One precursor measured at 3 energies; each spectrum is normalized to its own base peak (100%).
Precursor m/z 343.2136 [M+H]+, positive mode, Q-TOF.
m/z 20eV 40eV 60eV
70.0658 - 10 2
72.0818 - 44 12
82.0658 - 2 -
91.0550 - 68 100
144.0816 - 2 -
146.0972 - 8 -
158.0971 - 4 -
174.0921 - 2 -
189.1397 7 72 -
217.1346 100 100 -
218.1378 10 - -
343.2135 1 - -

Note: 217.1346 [C13H17N2O+] is the top peak at low CE, replaced by 91.0550 [C7H7+] once the energy is high.
Question: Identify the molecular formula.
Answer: C19H26N4O2
Question: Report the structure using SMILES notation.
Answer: CN(Cc1noc(C(C)(C)C)n1)C1CCN(Cc2ccccc2)C1=O
